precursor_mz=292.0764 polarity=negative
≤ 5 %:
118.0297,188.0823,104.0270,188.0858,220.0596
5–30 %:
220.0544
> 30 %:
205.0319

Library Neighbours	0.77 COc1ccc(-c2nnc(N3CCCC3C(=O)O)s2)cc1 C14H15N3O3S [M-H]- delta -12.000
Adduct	[M-H]-
Candidate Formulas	C13H15N3O3S (+0.9 ppm), C11H12FN7S (-7.6 ppm), C12H18Cl2FN3 (-8.5 ppm), C11H14F3N3OS (+9.2 ppm); 43 CHNOPSFCl formulas within 10 ppm
Formula	C13H15N3O3S
Fragments	220.0544 C10H10N3OS-
Smiles	COc1ccc(-c2nnc(SC(C)C(=O)O)n2C)cc1
Name	2-{[5-(4-methoxyphenyl)-4-methyl-4H-1,2,4-triazol-3-yl]sulfanyl}propanoic acid
Instrument	Bruker timsTOF Pro 2
Collision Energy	40 eV
Ccs	172.8
